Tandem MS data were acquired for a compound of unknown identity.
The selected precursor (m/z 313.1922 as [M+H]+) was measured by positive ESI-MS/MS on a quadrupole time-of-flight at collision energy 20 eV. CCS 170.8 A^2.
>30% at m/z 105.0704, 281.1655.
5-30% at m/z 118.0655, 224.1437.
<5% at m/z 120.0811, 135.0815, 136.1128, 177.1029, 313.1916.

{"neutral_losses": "CH4O (methanol) to 281.1655", "formula": "C19H24N2O2", "name": "3-{[2-(methoxymethyl)phenyl]methyl}-1-methyl-1-[(2-methylphenyl)methyl]urea", "smiles": "COCc1ccccc1CNC(=O)N(C)Cc1ccccc1C"}
